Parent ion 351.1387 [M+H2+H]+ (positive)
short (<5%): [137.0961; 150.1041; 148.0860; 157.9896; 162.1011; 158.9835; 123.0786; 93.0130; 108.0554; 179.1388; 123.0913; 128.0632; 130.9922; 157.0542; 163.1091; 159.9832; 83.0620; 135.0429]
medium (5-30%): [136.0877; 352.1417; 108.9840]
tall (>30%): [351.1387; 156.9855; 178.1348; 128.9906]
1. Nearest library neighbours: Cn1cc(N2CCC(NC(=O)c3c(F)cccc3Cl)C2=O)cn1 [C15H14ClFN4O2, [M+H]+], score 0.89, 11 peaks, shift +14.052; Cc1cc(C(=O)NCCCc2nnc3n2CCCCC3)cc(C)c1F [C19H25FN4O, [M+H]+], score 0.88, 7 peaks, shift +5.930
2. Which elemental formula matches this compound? C17H18ClFN4O
3. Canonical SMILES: O=C(c1ccc(F)c(Cl)c1)N1CCCC(c2n[nH]c(C3CC3)n2)C1
4. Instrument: Bruker timsTOF Pro 2
5. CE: 20/40/60 eV combined
6. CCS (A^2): 182.8
